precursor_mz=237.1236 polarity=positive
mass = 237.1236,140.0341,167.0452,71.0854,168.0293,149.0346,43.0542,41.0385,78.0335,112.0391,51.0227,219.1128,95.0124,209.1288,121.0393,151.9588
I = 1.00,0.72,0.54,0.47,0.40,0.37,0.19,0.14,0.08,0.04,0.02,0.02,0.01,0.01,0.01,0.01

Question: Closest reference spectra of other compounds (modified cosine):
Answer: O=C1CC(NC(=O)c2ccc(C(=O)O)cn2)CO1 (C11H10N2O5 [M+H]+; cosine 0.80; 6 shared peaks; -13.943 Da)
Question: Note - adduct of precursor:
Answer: [M+H]+
Question: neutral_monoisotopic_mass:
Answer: 236.1161
Question: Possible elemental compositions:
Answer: C12H16N2O3 (+1.0 ppm), C10H18F2N2S (+1.9 ppm), C9H17FN2O4 (-3.9 ppm), C7H17ClN6O (+4.6 ppm)
Question: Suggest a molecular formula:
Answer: C12H16N2O3
Question: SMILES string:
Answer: CC(C)(C)CNC(=O)c1ccc(C(=O)O)cn1
Question: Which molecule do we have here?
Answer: 6-[(2,2-dimethylpropyl)carbamoyl]pyridine-3-carboxylic acid
Question: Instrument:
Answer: Orbitrap ID-X
Question: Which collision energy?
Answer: stepped or merged NCE 20/30/60
